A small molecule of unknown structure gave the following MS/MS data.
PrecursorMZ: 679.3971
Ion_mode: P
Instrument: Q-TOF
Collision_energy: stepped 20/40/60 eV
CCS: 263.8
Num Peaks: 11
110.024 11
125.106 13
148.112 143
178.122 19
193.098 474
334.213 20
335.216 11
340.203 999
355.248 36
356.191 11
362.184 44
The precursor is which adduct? [2M+H]+. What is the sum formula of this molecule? C20H25N3O2. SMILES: Cc1nc(C(C)(C)C)[nH]c(=O)c1C(=O)N1CCc2ccccc2CC1.
